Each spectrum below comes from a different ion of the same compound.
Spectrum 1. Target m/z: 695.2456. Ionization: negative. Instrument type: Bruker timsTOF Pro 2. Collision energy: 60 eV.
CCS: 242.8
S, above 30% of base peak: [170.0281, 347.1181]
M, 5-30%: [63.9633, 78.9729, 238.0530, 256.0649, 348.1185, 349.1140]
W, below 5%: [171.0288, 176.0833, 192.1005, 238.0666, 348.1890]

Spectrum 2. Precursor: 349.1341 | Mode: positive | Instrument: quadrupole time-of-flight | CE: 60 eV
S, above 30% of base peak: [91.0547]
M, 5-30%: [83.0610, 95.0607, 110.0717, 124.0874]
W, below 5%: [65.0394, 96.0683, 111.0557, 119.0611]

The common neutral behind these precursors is 348.1264 from 695.2456 as [2M-H]-, 348.1268 from 349.1341 as [M+H]+.
1. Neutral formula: C16H20N4O3S
2. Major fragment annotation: from the [2M-H]- precursor, 347.1181 C16H19N4O3S-; 176.0833 C9H10N3O-; 170.0281 C7H8NO2S-; 78.9729 HNO2S-; 63.9633 O2S-
3. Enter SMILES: CN1C(=O)CC(NS(=O)(=O)Cc2ccccc2)C1c1ccnn1C
